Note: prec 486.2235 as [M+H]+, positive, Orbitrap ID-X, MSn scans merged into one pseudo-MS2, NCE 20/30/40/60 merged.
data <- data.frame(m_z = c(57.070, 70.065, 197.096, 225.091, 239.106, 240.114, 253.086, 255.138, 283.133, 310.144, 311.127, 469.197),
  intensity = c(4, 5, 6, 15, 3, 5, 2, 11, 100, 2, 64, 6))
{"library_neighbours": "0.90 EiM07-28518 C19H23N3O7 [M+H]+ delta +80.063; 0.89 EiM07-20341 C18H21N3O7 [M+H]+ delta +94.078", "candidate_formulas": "C25H31N3O7 (0.0 ppm), C23H36NO8P (-3.4 ppm), C29H28F5N (+4.2 ppm); 105 CHNOPSFCl formulas within 5 ppm", "formula": "C25H31N3O7", "class": "Phenylpropanoids and polyketides / Coumarins and derivatives", "smiles": "Cc1c(CC(=O)NC(CCCNC(N)=O)C(=O)O)c(=O)oc2c(C)c3occ(C(C)(C)C)c3cc12", "name": "EiM07-29236"}
